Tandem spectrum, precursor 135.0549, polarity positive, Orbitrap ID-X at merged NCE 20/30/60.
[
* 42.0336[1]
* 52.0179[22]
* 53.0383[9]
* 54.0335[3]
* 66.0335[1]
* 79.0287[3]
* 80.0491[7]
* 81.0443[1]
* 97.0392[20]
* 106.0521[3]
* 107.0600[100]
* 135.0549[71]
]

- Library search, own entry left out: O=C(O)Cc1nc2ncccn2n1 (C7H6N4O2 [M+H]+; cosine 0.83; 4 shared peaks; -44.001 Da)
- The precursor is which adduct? [M+H-H2O]+
- Give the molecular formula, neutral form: C7H8N2O2
- What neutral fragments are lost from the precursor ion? CO (carbon monoxide) to 107.0600
- Enter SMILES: O=C(O)CCc1cnccn1
- Identity: 3-(Pyrazin-2-yl)propanoic acid
